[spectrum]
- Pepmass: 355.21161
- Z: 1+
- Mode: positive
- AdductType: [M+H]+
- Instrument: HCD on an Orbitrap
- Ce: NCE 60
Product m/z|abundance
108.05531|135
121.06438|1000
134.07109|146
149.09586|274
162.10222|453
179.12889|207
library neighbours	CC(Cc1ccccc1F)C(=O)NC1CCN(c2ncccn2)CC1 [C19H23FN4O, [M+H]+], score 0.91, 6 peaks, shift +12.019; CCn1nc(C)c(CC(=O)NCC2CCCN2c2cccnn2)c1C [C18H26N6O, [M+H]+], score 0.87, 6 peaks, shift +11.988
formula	C20H26N4O2
precursor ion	C20H27N4O2+
fragments	179.12889 C9H15N4+; 162.10222 C9H12N3+; 149.09586 C10H13O+; 134.07109 C7H8N3+; 121.06438 C8H9O+; 108.05531 C5H6N3+
smiles	CCC(C(=O)NC1CCCN(c2cccnn2)C1)c1ccc(OC)cc1
